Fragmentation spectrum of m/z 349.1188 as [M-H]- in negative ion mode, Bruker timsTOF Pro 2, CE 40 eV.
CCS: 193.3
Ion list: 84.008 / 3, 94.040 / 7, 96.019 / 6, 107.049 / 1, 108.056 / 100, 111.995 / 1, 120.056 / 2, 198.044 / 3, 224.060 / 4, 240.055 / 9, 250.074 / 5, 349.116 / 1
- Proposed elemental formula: C15H19ClN6O2
- Give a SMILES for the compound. CN(C)c1ncc(C(=O)NCC2CCC(c3ncn[nH]3)O2)cc1Cl
